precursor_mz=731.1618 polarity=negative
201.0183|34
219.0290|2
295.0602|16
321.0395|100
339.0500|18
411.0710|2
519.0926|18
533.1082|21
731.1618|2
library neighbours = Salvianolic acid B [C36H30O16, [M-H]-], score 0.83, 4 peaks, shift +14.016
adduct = [M-H]-
formula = C37H32O16
class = Phenylpropanoids and polyketides > 2-arylbenzofuran flavonoids
smiles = COC(=O)C(Cc1ccc(O)c(O)c1)OC(=O)C=Cc1ccc(O)c2c1C(C(=O)OC(Cc1ccc(O)c(O)c1)C(=O)O)C(c1ccc(O)c(O)c1)O2
name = 9'-Methyl lithospermate B
instrument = Orbitrap ID-X
collision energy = 20% (normalized)
